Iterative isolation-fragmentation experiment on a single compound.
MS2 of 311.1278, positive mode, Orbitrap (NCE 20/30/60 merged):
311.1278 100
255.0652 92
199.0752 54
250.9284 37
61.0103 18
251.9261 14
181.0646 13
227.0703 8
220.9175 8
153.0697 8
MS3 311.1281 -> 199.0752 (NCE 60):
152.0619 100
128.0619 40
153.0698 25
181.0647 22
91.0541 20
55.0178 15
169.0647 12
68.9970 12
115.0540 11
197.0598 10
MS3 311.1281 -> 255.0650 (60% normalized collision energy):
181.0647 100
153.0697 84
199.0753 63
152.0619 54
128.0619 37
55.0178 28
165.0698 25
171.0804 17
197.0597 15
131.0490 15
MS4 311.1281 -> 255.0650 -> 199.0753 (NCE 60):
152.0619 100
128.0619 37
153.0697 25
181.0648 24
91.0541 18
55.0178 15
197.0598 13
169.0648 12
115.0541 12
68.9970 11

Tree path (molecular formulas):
C19H19O4+ -(C4H8)-> C15H11O4+ -(C2O2)-> C13H11O2+
1. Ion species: [M+H]+
2. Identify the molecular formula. C19H18O4
3. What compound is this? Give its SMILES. c1cc(-c2cc3ccc(O)cc3oc2=O)ccc1OCCCC
